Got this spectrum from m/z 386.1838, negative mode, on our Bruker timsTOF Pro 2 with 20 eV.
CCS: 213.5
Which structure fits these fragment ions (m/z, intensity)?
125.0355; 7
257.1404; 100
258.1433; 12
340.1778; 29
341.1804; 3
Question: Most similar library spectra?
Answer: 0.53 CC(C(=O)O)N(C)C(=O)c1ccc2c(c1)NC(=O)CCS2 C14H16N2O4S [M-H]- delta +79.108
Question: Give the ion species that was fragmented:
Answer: [M+HCOO]-
Question: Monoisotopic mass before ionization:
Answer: 341.1852
Question: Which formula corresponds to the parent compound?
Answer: C18H23N5O2
Question: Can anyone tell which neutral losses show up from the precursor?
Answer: CH2O2 (formic acid from the adduct) to 340.1778
Question: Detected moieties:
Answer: lactam; urea; benzene ring; pyrazole
Question: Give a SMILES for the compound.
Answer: c1(C)ccc(-n2ncc(NC(=O)NC3CNC(=O)C3)c2CCC)cc1
